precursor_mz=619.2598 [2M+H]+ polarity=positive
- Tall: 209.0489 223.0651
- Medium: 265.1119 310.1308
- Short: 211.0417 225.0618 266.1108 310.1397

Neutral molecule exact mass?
309.1259
What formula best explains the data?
C13H19N5O2S
Structure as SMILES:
CCCCN(CC(N)=O)c1nn2c(=O)cc(CC)nc2s1
Instrument:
Bruker timsTOF Pro 2
CE:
60 eV
CCS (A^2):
243.6
